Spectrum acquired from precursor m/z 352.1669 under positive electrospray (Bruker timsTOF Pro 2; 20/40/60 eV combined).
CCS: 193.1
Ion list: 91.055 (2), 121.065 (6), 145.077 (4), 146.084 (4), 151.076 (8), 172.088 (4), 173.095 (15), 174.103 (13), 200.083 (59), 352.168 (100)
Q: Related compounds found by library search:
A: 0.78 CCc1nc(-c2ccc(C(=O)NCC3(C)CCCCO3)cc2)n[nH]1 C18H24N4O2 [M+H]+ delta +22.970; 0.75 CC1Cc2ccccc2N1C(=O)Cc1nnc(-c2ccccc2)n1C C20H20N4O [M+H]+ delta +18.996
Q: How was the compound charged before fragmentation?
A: [M+H]+
Q: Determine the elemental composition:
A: C20H21N3O3
Q: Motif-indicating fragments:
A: 121.065 = methoxybenzyl
Q: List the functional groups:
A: amide, methoxy, benzene ring, imidazole
Q: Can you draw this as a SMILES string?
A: COc1ccc(CC(=O)Nc2cccc(-c3nccn3C)c2)c(OC)c1
